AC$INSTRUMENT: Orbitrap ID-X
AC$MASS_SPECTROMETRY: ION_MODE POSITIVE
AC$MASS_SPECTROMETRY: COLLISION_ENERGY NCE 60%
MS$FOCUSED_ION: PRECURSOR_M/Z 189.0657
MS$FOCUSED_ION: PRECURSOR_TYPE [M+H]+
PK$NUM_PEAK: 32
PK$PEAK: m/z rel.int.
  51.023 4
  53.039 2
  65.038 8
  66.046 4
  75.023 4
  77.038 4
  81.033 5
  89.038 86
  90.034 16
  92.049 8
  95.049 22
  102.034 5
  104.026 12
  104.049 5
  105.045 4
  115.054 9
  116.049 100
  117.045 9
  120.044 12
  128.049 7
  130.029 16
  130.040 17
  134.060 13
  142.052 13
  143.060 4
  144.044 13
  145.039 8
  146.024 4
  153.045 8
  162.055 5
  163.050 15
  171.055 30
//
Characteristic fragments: 77.038 = phenyl
Candidate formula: C10H8N2O2
Structural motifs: carboxylic acid, benzene ring, pyrazole
Identity: 2-(1H-pyrazol-1-yl)benzoic acid
Report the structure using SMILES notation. O=C(O)c1ccccc1-n1cccn1
